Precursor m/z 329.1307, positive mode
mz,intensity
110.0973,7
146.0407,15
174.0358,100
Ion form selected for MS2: [M+H]+. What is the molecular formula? C18H17FN2O3. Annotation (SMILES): C1CCC2C1CN(C(=O)c1cc(F)cc3cccnc13)C2C(=O)O. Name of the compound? 2-(6-fluoroquinoline-8-carbonyl)-octahydrocyclopenta[c]pyrrole-1-carboxylic acid. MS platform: Bruker timsTOF Pro 2. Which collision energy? 40 eV. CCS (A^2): 170.3.
